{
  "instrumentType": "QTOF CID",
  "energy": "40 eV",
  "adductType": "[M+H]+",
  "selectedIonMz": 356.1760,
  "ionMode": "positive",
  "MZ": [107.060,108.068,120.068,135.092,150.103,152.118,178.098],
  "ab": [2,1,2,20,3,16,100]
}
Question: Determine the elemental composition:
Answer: C15H25N5O3S
Question: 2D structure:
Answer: [nH]1ccnc1C1CCN(C(=O)NCC2CCN(S(C)(=O)=O)C2)CC1
Question: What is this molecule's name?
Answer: 4-(1H-imidazol-2-yl)-N-[(1-methanesulfonylpyrrolidin-3-yl)methyl]piperidine-1-carboxamide
